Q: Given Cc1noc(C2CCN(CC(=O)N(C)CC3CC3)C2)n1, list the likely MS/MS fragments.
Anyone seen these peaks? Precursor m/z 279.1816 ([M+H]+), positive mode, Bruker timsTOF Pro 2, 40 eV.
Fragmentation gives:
strong (>30%): 166.0981 [C8H12N3O+]
medium (5-30%): 69.0456 [C3H5N2+] 82.0657 [C5H8N+] 110.0607 [C6H8NO+]
weak (<5%): 83.0245 [C3H3N2O+] 83.0496 [C5H7O+] 125.0718 [C6H9N2O+] 137.0716 [C7H9N2O+]
